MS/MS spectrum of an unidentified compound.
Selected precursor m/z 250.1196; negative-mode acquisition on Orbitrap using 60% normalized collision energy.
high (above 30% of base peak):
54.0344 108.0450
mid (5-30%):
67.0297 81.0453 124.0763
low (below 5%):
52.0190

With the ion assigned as [M-H]-, the free molecule has mass 250.1196 + 1.0073 = 251.1269.
Tolerance 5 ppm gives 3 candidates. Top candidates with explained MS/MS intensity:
C10H19F2N3S +0.4 ppm, 73%
C12H17N3O3 -0.5 ppm, 100%
C7H18ClN7O +2.9 ppm, 84%
Fragments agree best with C12H17N3O3, which has 6 rings plus double bonds and a -0.5 ppm error.
Annotated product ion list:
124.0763 C7H10NO-, loss of C5H6N2O2
108.0450 C6H6NO-, loss of C6H10N2O2
81.0453 C4H5N2-, loss of C8H11NO3
67.0297 C3H3N2-, loss of C9H13NO3
54.0344 C3H4N-, loss of C9H12N2O3
Likely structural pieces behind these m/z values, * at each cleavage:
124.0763 *C(=O)N1CCC(C)CC1
108.0450 *C(=O)N1CCC(*)CC1
81.0453 *c1cnn(C)c1*
Assigned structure CC1CCN(C(=O)c2c(C(=O)O)cnn2C)CC1; molecular formula C12H17N3O3.
